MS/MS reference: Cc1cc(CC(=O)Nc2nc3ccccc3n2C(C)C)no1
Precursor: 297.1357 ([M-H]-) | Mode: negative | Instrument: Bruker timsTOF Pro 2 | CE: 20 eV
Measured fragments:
# INTENSE
96.0456 [C5H6NO-], 122.0248 [C6H4NO2-], 132.0570 [C7H6N3-], 174.1035 [C10H12N3-], 255.1250 [C14H15N4O-], 297.1354 [C16H17N4O2-]
# MODERATE
82.0299 [C4H4NO-], 94.0297 [C5H4NO-], 213.0783 [C11H9N4O-], 255.0885 [C13H11N4O2-]
# FAINT
211.0991 [C12H11N4-]
